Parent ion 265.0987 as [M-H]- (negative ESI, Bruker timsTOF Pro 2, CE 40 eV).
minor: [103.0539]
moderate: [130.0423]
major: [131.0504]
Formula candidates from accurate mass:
C9H14N8S (-0.9 ppm), C16H14N2O2 (+1.7 ppm), C13H15FN2O3 (-2.6 ppm), C11H14F4N2O (+6.6 ppm), C12H20ClFO3 (-9.5 ppm); 21 CHNOPSFCl formulas within 10 ppm
Provide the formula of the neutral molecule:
C16H14N2O2
Formula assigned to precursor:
C16H13N2O2-
Annotate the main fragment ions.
131.0504 C9H7O-; 130.0423 C9H6O-
What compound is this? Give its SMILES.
O=C(NCCc1cc2ccccc2o1)c1ccncc1
